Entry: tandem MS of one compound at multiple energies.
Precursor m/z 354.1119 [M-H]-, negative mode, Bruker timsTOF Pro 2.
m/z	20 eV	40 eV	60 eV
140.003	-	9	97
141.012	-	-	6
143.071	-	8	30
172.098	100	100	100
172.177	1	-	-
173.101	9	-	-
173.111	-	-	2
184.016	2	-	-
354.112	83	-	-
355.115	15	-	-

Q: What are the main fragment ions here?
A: 172.098 C8H14NO3-; 143.071 C7H11O3-; 140.003 C7H5ClO-
Q: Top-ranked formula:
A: C17H22ClNO5
Q: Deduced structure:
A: COc1ccc(Cl)cc1CC(=O)NCC(C(=O)O)C1CCOCC1
